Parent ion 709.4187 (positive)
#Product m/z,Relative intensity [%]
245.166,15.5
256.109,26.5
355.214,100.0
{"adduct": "[2M+H]+", "formula": "C20H26N4O2", "precursor_ion": "C40H53N8O4+", "name": "N-cyclohexyl-4-{[(5-cyclopropyl-1,3,4-oxadiazol-2-yl)methyl]amino}-3-methylbenzamide", "smiles": "Cc1cc(C(=O)NC2CCCCC2)ccc1NCc1nnc(C2CC2)o1", "instrument": "Bruker timsTOF Pro 2", "collision_energy": "40 eV", "ccs": "267.8"}
